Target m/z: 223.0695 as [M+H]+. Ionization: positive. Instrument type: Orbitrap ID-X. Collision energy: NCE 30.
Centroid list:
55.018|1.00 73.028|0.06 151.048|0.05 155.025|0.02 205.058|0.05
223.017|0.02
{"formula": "C8H9F3N2O2", "smiles": "Cc1cc(C(F)(F)F)nn1CCC(=O)O"}
